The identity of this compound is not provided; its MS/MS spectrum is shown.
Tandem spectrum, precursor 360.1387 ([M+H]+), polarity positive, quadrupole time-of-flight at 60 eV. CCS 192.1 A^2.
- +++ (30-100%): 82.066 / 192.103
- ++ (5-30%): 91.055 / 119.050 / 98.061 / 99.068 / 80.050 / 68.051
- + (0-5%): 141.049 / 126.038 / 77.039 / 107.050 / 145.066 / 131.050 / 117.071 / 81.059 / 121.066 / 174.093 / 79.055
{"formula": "C18H21N3O3S", "smiles": "C1Cc2nc(NC(=O)CN3CC(O)C(Oc4ccccc4)C3)sc2C1"}
